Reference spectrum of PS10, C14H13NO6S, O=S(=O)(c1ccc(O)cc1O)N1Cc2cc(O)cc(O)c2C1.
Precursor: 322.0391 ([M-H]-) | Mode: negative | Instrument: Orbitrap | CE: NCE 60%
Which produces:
#mass,relative abundance,label
41.0028,7,
65.0392,49,C5H5-
67.0185,28,
69.0341,6,
97.0293,4,
109.0290,100,C6H5O2-
123.0084,6,
172.9907,13,C6H5O4S-
